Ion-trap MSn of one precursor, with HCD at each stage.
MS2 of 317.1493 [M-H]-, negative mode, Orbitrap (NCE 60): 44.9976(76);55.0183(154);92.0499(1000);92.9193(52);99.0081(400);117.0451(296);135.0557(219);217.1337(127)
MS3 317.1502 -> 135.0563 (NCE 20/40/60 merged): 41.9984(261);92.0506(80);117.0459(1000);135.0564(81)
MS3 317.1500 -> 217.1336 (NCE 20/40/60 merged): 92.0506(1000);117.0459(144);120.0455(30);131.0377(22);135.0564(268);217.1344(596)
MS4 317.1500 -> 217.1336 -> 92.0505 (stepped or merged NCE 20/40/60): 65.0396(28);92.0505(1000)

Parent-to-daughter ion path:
C17H21N2O4- -(C10H14O3)-> C7H7N2O-
C17H21N2O4- -(C4H4O3)-> C13H17N2O- -(C7H11NO)-> C6H6N-
{"formula": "C17H22N2O4", "smiles": "c1(C(=O)N2CCCCCC2)ccccc1NC(=O)CCC(=O)O"}
